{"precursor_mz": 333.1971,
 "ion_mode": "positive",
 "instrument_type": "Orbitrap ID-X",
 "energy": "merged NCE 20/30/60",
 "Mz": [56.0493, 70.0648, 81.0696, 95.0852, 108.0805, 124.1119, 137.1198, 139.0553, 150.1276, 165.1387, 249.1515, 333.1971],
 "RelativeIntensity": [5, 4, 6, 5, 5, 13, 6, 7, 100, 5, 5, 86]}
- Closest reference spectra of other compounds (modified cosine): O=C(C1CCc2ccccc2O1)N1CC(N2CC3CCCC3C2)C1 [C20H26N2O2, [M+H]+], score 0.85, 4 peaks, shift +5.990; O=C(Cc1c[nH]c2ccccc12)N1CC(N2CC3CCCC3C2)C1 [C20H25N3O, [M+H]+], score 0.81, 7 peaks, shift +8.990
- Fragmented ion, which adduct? [M+H]+
- What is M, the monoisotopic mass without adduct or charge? 332.1900
- Candidate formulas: C19H25FN2O2 (-0.6 ppm), C10H27F2N6O2P (-0.9 ppm), C16H29ClF4 (+1.3 ppm); 15 CHNOPSFCl formulas within 5 ppm
- Which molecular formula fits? C19H25FN2O2
- Proposed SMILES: CC(Oc1ccccc1F)C(=O)N1CC(N2CC3CCCC3C2)C1
